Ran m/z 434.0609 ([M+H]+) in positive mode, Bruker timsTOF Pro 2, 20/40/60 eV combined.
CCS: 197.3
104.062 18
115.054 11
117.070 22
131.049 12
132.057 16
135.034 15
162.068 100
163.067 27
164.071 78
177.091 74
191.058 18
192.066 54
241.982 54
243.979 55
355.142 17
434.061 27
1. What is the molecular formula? C20H20BrNO5
2. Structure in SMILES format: C=CCc1ccc(OCC(=O)Nc2cc3c(cc2Br)OCCO3)c(OC)c1
